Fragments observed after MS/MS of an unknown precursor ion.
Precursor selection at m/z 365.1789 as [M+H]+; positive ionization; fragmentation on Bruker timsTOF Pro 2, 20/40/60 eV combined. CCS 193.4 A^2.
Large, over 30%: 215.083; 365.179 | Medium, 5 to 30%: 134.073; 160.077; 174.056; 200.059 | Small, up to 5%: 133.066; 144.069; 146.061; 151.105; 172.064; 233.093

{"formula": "C18H22F2N4O2", "smiles": "COc1cccc(-c2nc(C(=O)NC3CCN(CC(F)F)C3)c(C)[nH]2)c1"}
